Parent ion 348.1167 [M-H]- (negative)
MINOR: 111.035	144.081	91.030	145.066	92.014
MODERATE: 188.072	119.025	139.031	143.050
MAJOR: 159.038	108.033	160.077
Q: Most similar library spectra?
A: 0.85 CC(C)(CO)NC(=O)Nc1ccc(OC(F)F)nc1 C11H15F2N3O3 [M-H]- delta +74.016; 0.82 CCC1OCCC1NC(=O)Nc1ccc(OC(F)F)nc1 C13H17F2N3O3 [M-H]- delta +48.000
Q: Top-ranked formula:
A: C17H17F2N3O3
Q: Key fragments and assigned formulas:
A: 188.072 C11H10NO2-, 160.077 C10H10NO-, 159.038 C6H5F2N2O-, 119.025 C6H3N2O-, 108.033 C5H4N2O-
Q: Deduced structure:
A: O=C(Nc1ccc(OC(F)F)nc1)NC1c2ccccc2CCC1O
Q: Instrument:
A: Bruker timsTOF Pro 2
Q: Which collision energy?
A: 40 eV
Q: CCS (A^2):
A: 193.2
